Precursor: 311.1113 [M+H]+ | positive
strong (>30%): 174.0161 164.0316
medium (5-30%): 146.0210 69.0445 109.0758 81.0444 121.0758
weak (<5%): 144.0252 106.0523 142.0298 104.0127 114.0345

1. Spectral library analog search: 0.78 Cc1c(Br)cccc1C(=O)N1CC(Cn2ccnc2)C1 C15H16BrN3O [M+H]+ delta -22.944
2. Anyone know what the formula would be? C14H13F3N4O
3. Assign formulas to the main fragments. 174.0161 C7H3F3NO+; 146.0210 C6H3F3N+; 69.0445 C3H5N2+
4. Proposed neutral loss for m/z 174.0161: C7H11N3
5. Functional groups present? amide, pyridine, imidazole, trifluoromethyl
6. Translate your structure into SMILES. O=C(c1ccc(C(F)(F)F)nc1)N1CC(Cn2ccnc2)C1
7. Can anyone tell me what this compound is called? 5-{3-[(1H-imidazol-1-yl)methyl]azetidine-1-carbonyl}-2-(trifluoromethyl)pyridine
8. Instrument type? Orbitrap ID-X
9. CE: 60% (normalized)
